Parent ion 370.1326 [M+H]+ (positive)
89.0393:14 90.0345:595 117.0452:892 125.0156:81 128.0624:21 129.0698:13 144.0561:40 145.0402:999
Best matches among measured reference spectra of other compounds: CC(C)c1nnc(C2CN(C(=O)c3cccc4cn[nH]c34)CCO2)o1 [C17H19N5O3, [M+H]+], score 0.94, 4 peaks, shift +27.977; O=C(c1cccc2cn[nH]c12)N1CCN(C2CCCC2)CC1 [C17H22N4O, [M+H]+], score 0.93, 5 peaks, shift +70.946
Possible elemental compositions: C8H23ClF2N7O3P (-0.9 ppm), C20H20ClN3O2 (+2.5 ppm), C18H16F5N3 (-3.0 ppm), C12H25Cl2N7S (-4.3 ppm); 92 CHNOPSFCl formulas within 10 ppm
Proposed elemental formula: C20H20ClN3O2
Fragment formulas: 145.0402 C8H5N2O+, 125.0156 C7H6Cl+, 117.0452 C7H5N2+
Which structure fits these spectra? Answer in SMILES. O=C(NCC1(c2ccc(Cl)cc2)CCOCC1)c1cccc2cn[nH]c12
Instrument: Bruker timsTOF Pro 2
CE: 60 eV
Collision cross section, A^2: 188.0
